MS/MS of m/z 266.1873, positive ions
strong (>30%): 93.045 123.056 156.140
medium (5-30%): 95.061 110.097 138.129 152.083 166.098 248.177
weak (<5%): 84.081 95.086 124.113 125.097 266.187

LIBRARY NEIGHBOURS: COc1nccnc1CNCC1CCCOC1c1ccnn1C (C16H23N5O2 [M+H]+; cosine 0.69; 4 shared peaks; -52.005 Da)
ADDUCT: [M+H]+
NEUTRAL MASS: 265.1790
FORMULA: C14H23N3O2
FRAGMENTS: 248.177 C14H22N3O+, 156.140 C9H18NO+, 152.083 C7H10N3O+, 138.129 C9H16N+, 123.056 C6H7N2O+, 110.097 C7H12N+, 95.061 C5H7N2+, 93.045 C5H5N2+
RDBE: 5
SMILES: COc1nccnc1CN1CCC(O)CC(C)(C)C1
INSTRUMENT: Bruker timsTOF Pro 2
COLLISION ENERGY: 40 eV
CCS: 159.2
